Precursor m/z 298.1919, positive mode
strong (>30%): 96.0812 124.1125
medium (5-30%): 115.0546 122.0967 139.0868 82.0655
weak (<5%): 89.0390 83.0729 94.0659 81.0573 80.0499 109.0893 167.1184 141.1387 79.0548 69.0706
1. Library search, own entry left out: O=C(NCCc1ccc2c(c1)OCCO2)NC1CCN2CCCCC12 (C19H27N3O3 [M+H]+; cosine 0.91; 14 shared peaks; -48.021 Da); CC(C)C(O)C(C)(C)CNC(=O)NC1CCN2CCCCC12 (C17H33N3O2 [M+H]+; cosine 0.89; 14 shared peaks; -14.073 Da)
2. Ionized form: [M+H]+
3. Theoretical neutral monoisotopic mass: 297.1841
4. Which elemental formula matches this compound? C18H23N3O
5. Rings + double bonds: 9
6. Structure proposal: O=C(NCC#Cc1ccccc1)NC1CCN2CCCCC12
7. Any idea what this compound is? 3-(octahydroindolizin-1-yl)-1-(3-phenylprop-2-yn-1-yl)urea
8. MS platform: Bruker timsTOF Pro 2
9. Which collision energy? 60 eV
10. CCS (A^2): 176.4
